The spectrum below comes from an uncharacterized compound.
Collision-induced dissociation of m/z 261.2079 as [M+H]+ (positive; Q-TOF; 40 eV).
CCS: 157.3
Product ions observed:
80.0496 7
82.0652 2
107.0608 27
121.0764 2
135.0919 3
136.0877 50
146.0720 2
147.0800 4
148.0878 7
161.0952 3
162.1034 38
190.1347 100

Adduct [M+H]+ -> M = 261.2079 - 1.0073 = 260.2006 Da
At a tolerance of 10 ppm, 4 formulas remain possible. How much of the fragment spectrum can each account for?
C15H24N4 +2.0 ppm, 100%
C12H25FN4O -2.4 ppm, 1%
C14H28O4 +7.2 ppm, 0%
The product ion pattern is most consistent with C15H24N4 (mass error +2.0 ppm, RDBE 6).
Main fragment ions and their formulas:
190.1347 C11H16N3+, loss of pyrrolidine (C4H9N)
162.1034 C9H12N3+, loss of C6H13N
148.0878 C8H10N3+, loss of C7H15N
136.0877 C7H10N3+, loss of C8H15N
107.0608 C6H7N2+, loss of C9H18N2
Proposed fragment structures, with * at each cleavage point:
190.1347 *C1CCCN(c2nc(C)cnc2C)C1
107.0608 *c1nc(C)cnc1C
Result: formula C15H24N4, SMILES Cc1cnc(C)c(N2CCCC(N3CCCC3)C2)n1
